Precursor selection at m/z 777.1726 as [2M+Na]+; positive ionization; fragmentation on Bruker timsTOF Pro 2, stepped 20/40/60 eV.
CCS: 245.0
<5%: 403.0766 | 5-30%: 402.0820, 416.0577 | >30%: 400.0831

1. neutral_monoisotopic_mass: 377.0933
2. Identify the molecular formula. C18H19NO6S
3. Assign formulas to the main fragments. 400.0831 C18H19NNaO6S+
